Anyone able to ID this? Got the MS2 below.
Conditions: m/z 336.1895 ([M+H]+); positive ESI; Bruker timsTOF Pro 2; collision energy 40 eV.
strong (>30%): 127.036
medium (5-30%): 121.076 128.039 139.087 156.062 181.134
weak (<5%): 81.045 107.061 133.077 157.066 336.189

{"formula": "C18H23F2N3O", "smiles": "CC(C)n1cc(C2CN(Cc3cccc(F)c3F)CC2CO)cn1"}
